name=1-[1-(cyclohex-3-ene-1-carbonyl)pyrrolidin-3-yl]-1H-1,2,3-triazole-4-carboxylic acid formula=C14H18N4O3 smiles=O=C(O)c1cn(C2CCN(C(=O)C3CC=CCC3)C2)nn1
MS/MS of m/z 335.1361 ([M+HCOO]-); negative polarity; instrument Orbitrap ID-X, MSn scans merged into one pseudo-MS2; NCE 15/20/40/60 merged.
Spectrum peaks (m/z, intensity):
above 30% of base peak:
40.019	245.141
5-30%:
81.046	109.077	138.092	289.129
below 5%:
41.998	105.071	127.051	148.077	150.092	163.088
